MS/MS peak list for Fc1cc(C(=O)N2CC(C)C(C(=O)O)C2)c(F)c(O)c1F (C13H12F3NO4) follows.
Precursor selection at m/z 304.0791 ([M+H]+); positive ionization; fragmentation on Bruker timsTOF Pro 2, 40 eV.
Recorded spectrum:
119.011:15[C5H2F3+] 147.006:17[C6H2F3O+] 175.001:100[C7H2F3O2+]
CCS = 161.5
